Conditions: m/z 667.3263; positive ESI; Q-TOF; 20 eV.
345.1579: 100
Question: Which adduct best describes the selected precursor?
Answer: [2M+Na]+
Question: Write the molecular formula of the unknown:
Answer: C20H22N2O2
Question: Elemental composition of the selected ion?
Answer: C40H44N4NaO4+
Question: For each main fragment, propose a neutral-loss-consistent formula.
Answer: 345.1579 C20H22N2NaO2+
